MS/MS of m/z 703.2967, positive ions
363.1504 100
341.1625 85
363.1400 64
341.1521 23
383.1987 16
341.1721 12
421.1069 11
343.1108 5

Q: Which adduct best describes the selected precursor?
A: [2M+Na]+
Q: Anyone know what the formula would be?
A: C18H20N4O3
Q: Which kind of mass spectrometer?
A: Bruker timsTOF Pro 2
Q: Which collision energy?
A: 20 eV
Q: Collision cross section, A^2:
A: 256.4
